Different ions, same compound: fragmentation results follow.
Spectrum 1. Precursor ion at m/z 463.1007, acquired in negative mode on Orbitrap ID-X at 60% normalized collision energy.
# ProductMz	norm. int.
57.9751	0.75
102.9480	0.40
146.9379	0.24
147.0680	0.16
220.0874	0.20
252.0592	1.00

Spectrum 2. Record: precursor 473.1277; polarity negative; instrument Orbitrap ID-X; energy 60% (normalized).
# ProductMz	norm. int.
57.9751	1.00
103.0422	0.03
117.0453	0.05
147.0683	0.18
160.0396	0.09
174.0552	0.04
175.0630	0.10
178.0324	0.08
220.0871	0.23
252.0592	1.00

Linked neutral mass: 428.1313 from 463.1007 as [M+Cl]-; 428.1295 from 473.1277 as [M+HCOO]-
Q: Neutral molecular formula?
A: C24H20N4O2S
Q: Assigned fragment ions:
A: from the [M+Cl]- precursor, 220.0874 C14H10N3-
Q: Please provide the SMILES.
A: CC(=O)Nc1ccc(C(=O)CSc2nnc(-c3ccccc3)n2-c2ccccc2)cc1
